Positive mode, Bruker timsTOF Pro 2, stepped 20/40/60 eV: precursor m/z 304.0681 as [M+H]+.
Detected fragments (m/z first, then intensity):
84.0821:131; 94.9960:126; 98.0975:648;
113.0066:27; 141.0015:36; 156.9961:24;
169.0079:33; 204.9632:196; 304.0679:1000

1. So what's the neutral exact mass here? 303.0599
2. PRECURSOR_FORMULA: C12H18NO4S2+
3. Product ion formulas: 204.9632 C6H5O4S2+; 141.0015 C6H5O2S+; 98.0975 C6H12N+; 94.9960 C5H3S+; 84.0821 C5H10N+
4. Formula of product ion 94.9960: C5H3S+
5. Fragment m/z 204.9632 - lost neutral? C6H13N
6. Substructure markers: 84.0821 = tetrahydropyridinium (piperidine type)
7. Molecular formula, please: C12H17NO4S2
8. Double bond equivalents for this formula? 5
9. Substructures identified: carboxylic acid, sulfonamide, piperidine, thiophene
10. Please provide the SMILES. Cc1cc(S(=O)(=O)N2CCC(C)CC2)sc1C(=O)O
